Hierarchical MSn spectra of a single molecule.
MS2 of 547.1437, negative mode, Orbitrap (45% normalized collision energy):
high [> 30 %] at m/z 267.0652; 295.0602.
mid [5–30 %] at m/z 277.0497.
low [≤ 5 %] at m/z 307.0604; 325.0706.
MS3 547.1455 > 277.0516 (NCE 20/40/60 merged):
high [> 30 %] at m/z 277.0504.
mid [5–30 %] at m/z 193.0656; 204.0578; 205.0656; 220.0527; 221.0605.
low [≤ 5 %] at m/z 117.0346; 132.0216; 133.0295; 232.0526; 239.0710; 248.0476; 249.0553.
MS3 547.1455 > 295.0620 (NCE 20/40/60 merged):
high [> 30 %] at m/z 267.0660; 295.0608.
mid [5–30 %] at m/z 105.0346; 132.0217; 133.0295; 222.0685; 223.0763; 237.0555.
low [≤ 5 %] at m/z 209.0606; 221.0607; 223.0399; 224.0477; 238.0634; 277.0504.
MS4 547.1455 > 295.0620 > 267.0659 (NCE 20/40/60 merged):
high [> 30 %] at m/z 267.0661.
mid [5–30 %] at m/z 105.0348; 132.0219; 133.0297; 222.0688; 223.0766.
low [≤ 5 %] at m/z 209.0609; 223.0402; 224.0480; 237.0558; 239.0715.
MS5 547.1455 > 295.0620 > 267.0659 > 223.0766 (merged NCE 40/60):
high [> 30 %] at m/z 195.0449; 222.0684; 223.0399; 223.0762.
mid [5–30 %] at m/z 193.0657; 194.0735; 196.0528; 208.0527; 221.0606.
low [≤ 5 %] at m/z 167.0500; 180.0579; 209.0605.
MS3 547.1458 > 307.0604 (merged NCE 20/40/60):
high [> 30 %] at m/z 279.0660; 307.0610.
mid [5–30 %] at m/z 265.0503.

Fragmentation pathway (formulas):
C26H27O13- -(C9H18O9)-> C17H9O4-
C26H27O13- -(C9H16O8)-> C17H11O5- -(CO)-> C16H11O4- -(CO2)-> C15H11O2-
C26H27O13- -(C8H16O8)-> C18H11O5-
By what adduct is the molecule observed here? [M-H]-
What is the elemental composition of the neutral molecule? C26H28O13
Natural-product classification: Shikimates and Phenylpropanoids / Isoflavonoids / Isoflavones
Report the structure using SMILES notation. O=c1c(-c2ccc(O)cc2)coc2c(C3OC(COC4OCC(O)C(O)C4O)C(O)C(O)C3O)c(O)ccc12
Exam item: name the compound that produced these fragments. Puerarin 6''-O-xyloside
